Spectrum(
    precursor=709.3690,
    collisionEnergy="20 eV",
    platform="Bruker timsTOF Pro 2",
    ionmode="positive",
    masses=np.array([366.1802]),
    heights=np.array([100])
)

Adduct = [2M+Na]+
Formula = C19H25N3O3
